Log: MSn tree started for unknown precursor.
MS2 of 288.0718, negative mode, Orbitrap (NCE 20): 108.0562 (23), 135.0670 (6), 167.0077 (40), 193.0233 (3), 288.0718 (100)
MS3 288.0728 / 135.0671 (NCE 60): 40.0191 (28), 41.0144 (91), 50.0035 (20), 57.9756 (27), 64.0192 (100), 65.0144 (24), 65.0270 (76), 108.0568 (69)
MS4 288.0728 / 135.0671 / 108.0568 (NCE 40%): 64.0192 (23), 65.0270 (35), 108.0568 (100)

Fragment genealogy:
C13H11FN5S-, minus C7H4FNS gives C6H7N4-, minus CHN gives C5H6N3-
{"adduct": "[M-H]-", "formula": "C13H12FN5S", "smiles": "Cc1nc(C2CN(c3nc4cccc(F)c4s3)C2)n[nH]1"}
